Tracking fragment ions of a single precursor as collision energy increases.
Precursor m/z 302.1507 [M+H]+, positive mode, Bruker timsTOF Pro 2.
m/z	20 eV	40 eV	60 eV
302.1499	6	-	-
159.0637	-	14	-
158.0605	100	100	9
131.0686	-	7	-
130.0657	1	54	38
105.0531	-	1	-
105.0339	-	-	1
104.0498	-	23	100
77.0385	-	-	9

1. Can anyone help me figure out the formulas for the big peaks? 158.0605 C10H8NO+, 130.0657 C9H8N+
2. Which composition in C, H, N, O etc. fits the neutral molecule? C16H19N3O3
3. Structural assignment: NC(=O)C1(O)CCN(Cc2cnc(-c3ccccc3)o2)CC1
4. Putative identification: 4-hydroxy-1-[(2-phenyl-1,3-oxazol-5-yl)methyl]piperidine-4-carboxamide
